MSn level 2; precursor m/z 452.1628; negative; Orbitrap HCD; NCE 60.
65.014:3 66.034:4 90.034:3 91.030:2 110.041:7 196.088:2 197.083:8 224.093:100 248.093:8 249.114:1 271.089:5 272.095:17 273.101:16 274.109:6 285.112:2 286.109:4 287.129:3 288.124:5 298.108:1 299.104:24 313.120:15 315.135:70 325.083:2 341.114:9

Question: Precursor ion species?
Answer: [M-H]-
Question: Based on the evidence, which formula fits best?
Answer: C25H20FN7O
Question: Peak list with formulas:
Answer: 341.114 C19H13N6O-, 315.135 C18H15N6-, 313.120 C18H13N6-, 299.104 C17H11N6-, 248.093 C14H10N5-, 224.093 C12H10N5-, 197.083 C11H9N4-, 110.041 C6H5FN-
Question: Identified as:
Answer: SP-96
Question: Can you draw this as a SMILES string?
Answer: Cn1cc(-c2ccc3c(Nc4cccc(NC(=O)Nc5cccc(F)c5)c4)ncnc3c2)cn1
